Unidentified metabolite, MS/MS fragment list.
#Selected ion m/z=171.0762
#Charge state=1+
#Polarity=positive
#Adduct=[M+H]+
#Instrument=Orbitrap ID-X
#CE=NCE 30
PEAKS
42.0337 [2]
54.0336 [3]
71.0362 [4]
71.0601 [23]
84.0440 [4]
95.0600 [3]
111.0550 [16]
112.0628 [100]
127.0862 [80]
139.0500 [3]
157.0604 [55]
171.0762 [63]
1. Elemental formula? C7H10N2O3
2. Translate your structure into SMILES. COc1c(C(=O)O)c(C)nn1C
